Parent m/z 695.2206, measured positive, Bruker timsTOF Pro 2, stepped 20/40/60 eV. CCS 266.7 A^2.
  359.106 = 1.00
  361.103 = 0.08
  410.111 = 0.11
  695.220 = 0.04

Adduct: [2M+Na]+
Formula: C16H18ClFN4O
